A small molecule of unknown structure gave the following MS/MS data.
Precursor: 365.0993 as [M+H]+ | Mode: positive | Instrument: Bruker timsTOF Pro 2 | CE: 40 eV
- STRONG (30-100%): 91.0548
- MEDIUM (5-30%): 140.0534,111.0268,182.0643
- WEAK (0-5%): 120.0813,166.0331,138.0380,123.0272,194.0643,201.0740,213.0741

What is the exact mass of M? 364.0915. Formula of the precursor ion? C17H21N2O3S2+. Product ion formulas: 182.0643 C9H12NOS+; 166.0331 C8H8NOS+; 140.0534 C7H10NS+; 111.0268 C6H7S+; 91.0548 C7H7+. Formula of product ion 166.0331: C8H8NOS+. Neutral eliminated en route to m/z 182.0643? C8H9NO2S. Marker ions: 91.0548 = benzyl/tropylium. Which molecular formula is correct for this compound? C17H20N2O3S2. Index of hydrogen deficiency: 9. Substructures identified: amide; sulfonamide; benzene ring; thiophene. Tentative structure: O=S(=O)(Cc1ccccc1)NCCC(=O)N1CCc2sccc2C1. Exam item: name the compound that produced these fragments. N-(3-oxo-3-{4H,5H,6H,7H-thieno[3,2-c]pyridin-5-yl}propyl)-1-phenylmethanesulfonamide.
